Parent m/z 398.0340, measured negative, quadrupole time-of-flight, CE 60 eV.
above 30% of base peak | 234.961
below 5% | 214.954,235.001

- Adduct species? [M-H]-
- What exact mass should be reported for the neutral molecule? 399.0420
- Anyone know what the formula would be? C17H13ClF3N3OS
- Functional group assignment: amide, benzene ring, thiophene, pyrazole, trifluoromethyl, aryl chloride
- Connectivity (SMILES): O=C(NC1CCc2cn[nH]c2C1)c1sc2cc(C(F)(F)F)ccc2c1Cl
- Proper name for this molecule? 3-chloro-N-(4,5,6,7-tetrahydro-1H-indazol-6-yl)-6-(trifluoromethyl)-1-benzothiophene-2-carboxamide
